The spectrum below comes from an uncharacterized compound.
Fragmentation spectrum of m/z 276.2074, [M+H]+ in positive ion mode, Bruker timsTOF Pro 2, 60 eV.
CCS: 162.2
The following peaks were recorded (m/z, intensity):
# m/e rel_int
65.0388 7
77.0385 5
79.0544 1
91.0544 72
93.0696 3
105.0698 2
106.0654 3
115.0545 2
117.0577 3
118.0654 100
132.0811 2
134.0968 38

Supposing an [M+H]+ ion, M works out to 276.2074 - 1.0073 = 275.2001 Da.
The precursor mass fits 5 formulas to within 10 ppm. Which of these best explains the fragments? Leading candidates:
C16H25N3O +1.3 ppm, 99%
C13H26FN3O2 -2.8 ppm, 1%
C14H30NO2P -4.7 ppm, 0%
C15H30ClNO -5.3 ppm, 0%
C9H22FN9 +6.9 ppm, 6%
Note: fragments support C16H25N3O best. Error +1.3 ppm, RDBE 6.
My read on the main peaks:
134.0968 C9H12N+, loss of C7H14N2O
118.0654 C8H8N+, loss of C8H18N2O
106.0654 C7H8N+, loss of C9H18N2O
91.0544 C7H7+, loss of C9H19N3O; benzyl/tropylium
77.0385 C6H5+, loss of C10H21N3O; phenyl
Suggested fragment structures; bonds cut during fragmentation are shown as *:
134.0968 *Cc1ccccc1N(C)C
118.0654 *c1ccccc1N(C)C
91.0544 *Cc1ccccc1*
77.0385 *c1ccccc1*
What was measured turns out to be CN(C)c1ccccc1CNC1(C(N)=O)CCCCC1, i.e. C16H25N3O.
